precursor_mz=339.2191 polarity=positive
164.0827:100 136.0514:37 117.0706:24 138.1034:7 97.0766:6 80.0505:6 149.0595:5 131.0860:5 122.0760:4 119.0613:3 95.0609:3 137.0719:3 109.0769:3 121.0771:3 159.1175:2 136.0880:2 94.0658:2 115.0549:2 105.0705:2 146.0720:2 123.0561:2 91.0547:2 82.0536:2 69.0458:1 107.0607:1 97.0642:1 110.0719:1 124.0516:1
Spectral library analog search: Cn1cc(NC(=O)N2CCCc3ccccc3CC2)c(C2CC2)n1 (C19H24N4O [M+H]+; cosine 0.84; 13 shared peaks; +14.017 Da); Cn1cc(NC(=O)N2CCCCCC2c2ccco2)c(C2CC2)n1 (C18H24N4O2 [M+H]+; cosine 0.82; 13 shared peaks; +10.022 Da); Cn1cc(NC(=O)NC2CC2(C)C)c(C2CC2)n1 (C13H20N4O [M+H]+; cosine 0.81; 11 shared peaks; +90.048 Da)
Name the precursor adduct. [M+H]+
Neutral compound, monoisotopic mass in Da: 338.2107
Q: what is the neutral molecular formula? C20H26N4O
Proper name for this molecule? 3-(3-cyclopropyl-1-methyl-1H-pyrazol-4-yl)-1-({6,7,8,9-tetrahydro-5H-benzo[7]annulen-7-yl}methyl)urea
Enter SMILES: C1CC1c1nn(C)cc1NC(=O)NCC1CCc2ccccc2CC1
Instrument: Bruker timsTOF Pro 2
Energy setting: 40 eV
CCS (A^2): 195.4
